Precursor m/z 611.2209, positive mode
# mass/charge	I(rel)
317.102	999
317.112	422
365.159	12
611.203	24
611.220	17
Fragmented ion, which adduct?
[2M+Na]+
What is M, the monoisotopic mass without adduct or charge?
294.1150
What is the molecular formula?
C13H18N4O2S
Instrument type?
Bruker timsTOF Pro 2
Collision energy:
20 eV
Collision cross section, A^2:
237.1
